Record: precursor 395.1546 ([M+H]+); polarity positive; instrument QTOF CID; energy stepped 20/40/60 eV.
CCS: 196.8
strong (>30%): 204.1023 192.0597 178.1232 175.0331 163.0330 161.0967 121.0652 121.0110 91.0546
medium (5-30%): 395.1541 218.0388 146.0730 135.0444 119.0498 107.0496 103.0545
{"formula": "C21H22N4O2S", "smiles": "COc1ccccc1C1CCCN1C(=O)NCc1nnc(-c2ccccc2)s1"}
